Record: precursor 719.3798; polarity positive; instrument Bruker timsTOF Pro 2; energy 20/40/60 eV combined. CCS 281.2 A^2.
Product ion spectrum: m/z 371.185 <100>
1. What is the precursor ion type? [2M+Na]+
2. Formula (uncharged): C21H24N4O
